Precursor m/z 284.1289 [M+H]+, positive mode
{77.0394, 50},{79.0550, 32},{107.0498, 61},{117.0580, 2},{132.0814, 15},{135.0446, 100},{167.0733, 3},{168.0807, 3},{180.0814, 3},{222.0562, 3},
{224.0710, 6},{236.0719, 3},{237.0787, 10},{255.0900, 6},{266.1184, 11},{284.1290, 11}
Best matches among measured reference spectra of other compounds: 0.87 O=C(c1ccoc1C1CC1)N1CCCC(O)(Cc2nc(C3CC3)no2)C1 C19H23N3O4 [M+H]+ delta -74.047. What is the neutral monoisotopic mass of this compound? 283.1208. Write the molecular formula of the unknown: C17H17NO3. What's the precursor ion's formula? C17H18NO3+. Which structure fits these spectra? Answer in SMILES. O=C(c1ccoc1C1CC1)N1c2ccccc2CC1CO. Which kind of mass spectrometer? Bruker timsTOF Pro 2. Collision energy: stepped 20/40/60 eV. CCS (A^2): 165.1.
